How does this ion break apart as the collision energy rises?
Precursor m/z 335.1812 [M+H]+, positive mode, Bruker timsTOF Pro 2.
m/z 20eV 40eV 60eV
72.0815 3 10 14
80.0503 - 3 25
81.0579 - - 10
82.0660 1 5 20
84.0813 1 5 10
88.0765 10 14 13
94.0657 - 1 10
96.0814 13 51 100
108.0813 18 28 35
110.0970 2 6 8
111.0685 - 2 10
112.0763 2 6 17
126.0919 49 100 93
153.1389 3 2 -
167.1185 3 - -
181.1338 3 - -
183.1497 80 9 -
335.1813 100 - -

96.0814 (C6H10N+) becomes the base peak at high energy, while 335.1813 (C13H22F3N6O+) holds that role at low energy.
- Provide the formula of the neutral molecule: C13H21F3N6O
- Translate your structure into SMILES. CCN1CCC2OCCN(Cc3nnnn3CC(F)(F)F)C2C1
